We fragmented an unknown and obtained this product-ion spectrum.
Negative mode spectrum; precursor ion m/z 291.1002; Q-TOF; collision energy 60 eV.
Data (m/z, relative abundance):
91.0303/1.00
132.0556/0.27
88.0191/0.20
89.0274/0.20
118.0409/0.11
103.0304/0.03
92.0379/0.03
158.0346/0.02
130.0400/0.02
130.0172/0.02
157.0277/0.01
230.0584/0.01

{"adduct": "[M-H]-", "formula": "C15H12N6O", "smiles": "Cc1nnc2ccc(C(=O)Nc3ccc4nccn4c3)cn12"}
